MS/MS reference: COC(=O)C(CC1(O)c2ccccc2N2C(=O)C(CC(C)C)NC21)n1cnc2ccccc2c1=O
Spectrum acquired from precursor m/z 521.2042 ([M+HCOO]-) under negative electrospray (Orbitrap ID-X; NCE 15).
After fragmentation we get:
strong (>30%): 342.143
medium (5-30%): 44.998 145.041 475.196
weak (<5%): 297.122 310.118 443.171
